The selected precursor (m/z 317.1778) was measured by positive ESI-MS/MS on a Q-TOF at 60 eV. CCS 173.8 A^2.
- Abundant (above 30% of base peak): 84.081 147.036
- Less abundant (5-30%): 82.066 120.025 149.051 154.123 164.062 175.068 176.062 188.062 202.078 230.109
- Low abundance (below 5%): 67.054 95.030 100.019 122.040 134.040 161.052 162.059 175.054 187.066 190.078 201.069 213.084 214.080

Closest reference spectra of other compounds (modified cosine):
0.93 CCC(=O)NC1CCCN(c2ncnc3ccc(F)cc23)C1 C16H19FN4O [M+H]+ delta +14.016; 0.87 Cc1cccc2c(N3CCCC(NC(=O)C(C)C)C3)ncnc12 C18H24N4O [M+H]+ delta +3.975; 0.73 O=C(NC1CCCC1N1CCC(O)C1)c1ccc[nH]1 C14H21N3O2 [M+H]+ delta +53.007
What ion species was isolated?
[M+H]+
Which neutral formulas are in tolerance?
C17H21FN4O (+1.8 ppm), C17H24N4S (-5.2 ppm), C12H21F5N4 (+6.0 ppm), C12H27F2N2O3P (-7.0 ppm), C10H26FN4O4P (+9.3 ppm); 25 CHNOPSFCl formulas within 10 ppm
What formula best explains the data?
C17H21FN4O
Annotate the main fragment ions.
202.078 C11H9FN3+; 176.062 C9H7FN3+; 164.062 C8H7FN3+; 147.036 C8H4FN2+; 84.081 C5H10N+
What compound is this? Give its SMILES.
CCCC(=O)NC1CCCN(c2ncnc3ccc(F)cc23)C1
